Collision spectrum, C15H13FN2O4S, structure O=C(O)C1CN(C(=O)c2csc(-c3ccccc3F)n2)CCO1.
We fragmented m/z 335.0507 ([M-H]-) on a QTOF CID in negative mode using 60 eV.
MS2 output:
strong (>30%): 178.0140 158.0074 81.9746
medium (5-30%): 183.0141 170.0296 130.9937 126.0033 118.0265 114.0340 95.9916 95.0287 75.0225
weak (<5%): 158.0807
